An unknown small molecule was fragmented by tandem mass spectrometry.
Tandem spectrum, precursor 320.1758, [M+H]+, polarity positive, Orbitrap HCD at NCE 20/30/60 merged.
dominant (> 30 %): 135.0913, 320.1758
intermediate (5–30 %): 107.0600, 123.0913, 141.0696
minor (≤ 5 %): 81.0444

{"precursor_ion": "C20H22N3O+", "fragments": "141.0696 C11H9+; 135.0913 C8H11N2+; 123.0913 C7H11N2+; 107.0600 C6H7N2+", "formula": "C20H21N3O", "groups": "amide, benzene ring, pyrazole", "smiles": "O=C(Cc1cccc2ccccc12)NCc1cnn2c1CCCC2"}
